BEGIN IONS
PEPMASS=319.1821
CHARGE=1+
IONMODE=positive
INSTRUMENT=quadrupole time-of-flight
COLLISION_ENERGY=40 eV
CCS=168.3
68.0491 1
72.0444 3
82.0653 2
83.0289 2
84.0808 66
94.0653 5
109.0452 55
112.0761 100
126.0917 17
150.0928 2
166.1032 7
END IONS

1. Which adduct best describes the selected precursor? [M+H]+
2. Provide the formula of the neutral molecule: C18H23FN2O2
3. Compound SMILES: CC(=O)N1CCC(C(=O)N(Cc2cccc(F)c2)C2CC2)CC1
